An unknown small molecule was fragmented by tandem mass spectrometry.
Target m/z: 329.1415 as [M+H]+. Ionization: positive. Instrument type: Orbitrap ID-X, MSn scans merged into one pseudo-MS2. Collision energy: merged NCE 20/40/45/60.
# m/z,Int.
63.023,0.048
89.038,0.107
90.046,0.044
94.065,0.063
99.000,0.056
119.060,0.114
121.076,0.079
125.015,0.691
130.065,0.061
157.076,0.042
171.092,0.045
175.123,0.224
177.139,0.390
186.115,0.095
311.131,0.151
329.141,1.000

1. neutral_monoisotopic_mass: 328.1342
2. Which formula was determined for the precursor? C19H22ClN2O+
3. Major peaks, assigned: 311.131 C19H20ClN2+; 177.139 C11H17N2+; 175.123 C11H15N2+; 125.015 C7H6Cl+; 119.060 C7H7N2+
4. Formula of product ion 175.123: C11H15N2+
5. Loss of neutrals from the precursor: H2O (water) to 311.131
6. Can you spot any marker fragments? 125.015 = chlorobenzyl
7. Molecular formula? C19H21ClN2O
8. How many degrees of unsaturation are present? 10
9. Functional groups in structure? amide, aniline nitrogen, benzene ring, piperidine, aryl chloride
10. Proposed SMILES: O=C(Cc1ccc(Cl)cc1)Nc1ccccc1N1CCCCC1
11. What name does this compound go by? 2-(4-chlorophenyl)-N-(2-piperidin-1-ylphenyl)acetamide
